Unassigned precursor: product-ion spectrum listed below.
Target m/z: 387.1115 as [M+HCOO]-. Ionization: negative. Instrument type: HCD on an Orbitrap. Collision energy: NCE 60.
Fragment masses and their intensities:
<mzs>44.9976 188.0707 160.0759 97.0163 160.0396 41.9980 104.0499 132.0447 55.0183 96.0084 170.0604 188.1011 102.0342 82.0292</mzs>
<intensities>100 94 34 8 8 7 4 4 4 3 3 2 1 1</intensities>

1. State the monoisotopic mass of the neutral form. 342.1135
2. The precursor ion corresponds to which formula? C20H20ClN2O4-
3. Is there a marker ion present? 41.9980 = cyanate
4. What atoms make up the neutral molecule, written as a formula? C19H19ClN2O2
5. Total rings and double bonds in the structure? 11
6. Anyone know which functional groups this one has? amide; lactam; benzene ring; aryl chloride
7. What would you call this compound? N-benzyl-1-(3-chloro-2-methylphenyl)-5-oxopyrrolidine-3-carboxamide
8. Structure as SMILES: Cc1c(Cl)cccc1N1CC(C(=O)NCc2ccccc2)CC1=O
